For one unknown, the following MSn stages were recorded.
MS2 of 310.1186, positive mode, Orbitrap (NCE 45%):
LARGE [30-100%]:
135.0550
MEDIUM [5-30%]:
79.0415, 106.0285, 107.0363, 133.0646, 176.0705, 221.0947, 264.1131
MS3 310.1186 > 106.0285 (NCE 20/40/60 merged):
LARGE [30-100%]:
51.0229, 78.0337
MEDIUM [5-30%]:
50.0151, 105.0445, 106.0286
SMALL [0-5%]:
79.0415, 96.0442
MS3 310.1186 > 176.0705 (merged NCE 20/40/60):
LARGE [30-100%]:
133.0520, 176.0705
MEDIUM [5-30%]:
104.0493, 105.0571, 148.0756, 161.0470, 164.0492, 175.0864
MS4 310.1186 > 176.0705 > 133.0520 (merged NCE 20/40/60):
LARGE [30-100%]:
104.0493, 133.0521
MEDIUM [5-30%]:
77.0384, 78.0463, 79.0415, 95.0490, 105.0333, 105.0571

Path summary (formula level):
C17H16N3O3+ -(C11H12N2O2)-> C6H4NO+
C17H16N3O3+ -(C7H6N2O)-> C10H10NO2+ -(C2H3O)-> C8H7NO+
adduct: [M+H]+
formula: C17H15N3O3
smiles: COc1ccc(-c2cc(CNC(=O)c3ccncc3)no2)cc1
